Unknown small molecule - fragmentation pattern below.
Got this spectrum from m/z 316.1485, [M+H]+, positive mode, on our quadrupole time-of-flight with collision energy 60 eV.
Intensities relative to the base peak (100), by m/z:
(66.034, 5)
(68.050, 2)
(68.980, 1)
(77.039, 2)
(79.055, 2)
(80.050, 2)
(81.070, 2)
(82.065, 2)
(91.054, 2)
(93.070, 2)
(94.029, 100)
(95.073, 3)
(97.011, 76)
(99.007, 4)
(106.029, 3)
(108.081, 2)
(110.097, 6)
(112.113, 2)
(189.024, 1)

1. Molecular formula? C17H21N3OS
2. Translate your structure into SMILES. O=C(c1cc[nH]c1)N(Cc1ccsc1)C1CC12CCNCC2
